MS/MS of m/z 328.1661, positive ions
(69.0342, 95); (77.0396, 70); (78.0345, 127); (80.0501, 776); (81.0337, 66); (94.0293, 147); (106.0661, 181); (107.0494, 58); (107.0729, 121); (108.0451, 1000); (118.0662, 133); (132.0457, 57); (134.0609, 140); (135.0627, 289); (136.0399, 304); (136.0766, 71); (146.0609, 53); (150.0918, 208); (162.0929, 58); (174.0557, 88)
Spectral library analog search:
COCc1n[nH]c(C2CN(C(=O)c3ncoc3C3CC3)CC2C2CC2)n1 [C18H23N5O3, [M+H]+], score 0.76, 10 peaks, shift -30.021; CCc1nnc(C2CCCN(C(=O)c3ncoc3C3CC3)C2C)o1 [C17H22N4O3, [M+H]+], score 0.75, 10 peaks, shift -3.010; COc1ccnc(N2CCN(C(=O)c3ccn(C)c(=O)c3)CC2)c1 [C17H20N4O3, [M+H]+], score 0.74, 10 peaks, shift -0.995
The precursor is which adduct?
[M+H]+
Formulas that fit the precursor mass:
C18H21N3O3 (+1.6 ppm), C15H25ClF3NO (+3.5 ppm), C13H27FNO5P (-6.9 ppm); 36 CHNOPSFCl formulas within 10 ppm
Q: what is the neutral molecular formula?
C18H21N3O3
MS2 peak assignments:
150.0918 C9H12NO+, 136.0399 C7H6NO2+, 108.0451 C6H6NO+, 106.0661 C7H8N+, 80.0501 C5H6N+
Q: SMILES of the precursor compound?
COc1cccc(N2CCN(C(=O)c3ncoc3C3CC3)CC2)c1
MS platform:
Bruker timsTOF Pro 2
Collision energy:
60 eV
CCS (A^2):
184.4
